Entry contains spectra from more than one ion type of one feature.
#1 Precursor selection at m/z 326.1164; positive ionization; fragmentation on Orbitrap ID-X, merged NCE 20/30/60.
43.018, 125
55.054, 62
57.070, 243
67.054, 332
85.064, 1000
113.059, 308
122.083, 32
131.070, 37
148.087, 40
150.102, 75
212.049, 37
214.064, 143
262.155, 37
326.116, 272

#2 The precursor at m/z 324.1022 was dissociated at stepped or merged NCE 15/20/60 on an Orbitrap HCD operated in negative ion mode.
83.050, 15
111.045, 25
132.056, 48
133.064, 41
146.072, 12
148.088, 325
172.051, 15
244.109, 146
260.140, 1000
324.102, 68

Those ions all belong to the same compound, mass 325.1091 from 326.1164 as [M+H]+; 325.1095 from 324.1022 as [M-H]-.
1. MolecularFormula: C14H19N3O4S
2. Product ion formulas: from the [M+H]+ precursor, 214.064 C8H12N3O2S+; 113.059 C6H9O2+; 85.064 C5H9O+; 67.054 C5H7+; 57.070 C4H9+
3. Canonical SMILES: C1CC(C(=O)Nc2ccc3c(c2)N(C)S(=O)(=O)N3C)CCO1
